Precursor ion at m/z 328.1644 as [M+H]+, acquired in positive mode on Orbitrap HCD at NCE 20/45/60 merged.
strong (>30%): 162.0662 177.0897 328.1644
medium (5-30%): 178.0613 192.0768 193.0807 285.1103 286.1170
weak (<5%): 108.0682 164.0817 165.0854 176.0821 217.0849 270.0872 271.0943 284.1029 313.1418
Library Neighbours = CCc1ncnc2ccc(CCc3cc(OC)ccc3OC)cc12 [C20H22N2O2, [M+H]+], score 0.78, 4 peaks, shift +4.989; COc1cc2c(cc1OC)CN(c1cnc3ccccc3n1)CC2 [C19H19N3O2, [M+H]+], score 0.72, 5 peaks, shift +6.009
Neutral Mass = 327.1583
Candidate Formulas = C13H21F4N3O2 (+0.4 ppm), C18H24ClF2N (+1.8 ppm), C12H26ClN3O5 (+3.1 ppm), C18H21N3O3 (-3.6 ppm), C9H23FN7O3P (-3.9 ppm); 18 CHNOPSFCl formulas within 5 ppm
Formula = C18H21N3O3
Groups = aniline nitrogen; benzene ring; imidazole
Smiles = c1c(OCCC)cccc1Oc1cc2c(cc1N)n(C)c(=O)n2C
